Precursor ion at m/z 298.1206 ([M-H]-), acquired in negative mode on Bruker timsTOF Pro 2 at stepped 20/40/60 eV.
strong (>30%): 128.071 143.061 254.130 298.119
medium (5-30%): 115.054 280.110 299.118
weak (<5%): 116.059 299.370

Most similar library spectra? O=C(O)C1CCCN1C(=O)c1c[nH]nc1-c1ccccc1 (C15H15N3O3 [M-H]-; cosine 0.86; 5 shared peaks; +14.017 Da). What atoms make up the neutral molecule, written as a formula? C16H17N3O3. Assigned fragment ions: 280.110 C16H14N3O2-, 254.130 C15H16N3O-, 143.061 C9H7N2-, 128.071 C6H10NO2-. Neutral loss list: H2O (water) to 280.110; CO2 (carbon dioxide) to 254.130. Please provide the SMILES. O=C(c1c[nH]nc1-c1ccccc1)N1CCCC(C(=O)O)C1. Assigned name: 1-(3-phenyl-1H-pyrazole-4-carbonyl)piperidine-3-carboxylic acid.
